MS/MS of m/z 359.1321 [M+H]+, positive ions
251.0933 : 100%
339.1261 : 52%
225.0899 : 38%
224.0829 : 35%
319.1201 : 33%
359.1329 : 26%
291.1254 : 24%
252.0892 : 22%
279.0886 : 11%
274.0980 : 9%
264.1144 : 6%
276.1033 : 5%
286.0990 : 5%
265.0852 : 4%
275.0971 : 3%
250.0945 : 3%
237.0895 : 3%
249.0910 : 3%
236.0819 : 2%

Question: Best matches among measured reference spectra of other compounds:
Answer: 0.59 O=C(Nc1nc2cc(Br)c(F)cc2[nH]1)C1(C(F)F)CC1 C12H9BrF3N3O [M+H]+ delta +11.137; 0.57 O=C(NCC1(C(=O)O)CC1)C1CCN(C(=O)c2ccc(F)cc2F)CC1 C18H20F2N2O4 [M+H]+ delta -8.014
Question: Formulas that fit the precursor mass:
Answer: C12H22Cl2F2N6 (-0.8 ppm), C18H16F2N4O2 (+1.9 ppm), C14H12F2N10 (+9.4 ppm); 93 CHNOPSFCl formulas within 10 ppm
Question: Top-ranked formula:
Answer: C18H16F2N4O2
Question: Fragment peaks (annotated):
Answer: 339.1261 C18H16FN4O2+; 319.1201 C18H15N4O2+; 279.0886 C15H11N4O2+; 251.0933 C14H11N4O+
Question: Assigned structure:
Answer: Cn1c(=O)[nH]c2ncc(-c3cccc(C(=O)NC4(C(F)F)CC4)c3)cc21
Question: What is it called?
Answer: N-[1-(difluoromethyl)cyclopropyl]-3-{1-methyl-2-oxo-1H,2H,3H-imidazo[4,5-b]pyridin-6-yl}benzamide
Question: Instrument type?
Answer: Bruker timsTOF Pro 2
Question: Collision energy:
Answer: 40 eV
Question: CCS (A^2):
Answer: 197.0
